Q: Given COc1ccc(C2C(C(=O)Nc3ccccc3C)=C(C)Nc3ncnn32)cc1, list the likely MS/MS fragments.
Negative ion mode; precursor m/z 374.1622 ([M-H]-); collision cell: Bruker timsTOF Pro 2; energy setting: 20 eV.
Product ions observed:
133.0519 | 7; 241.1098 | 100; 253.0742 | 9; 266.1059 | 6; 268.0975 | 16; 374.1632 | 49
Collision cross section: 193.4
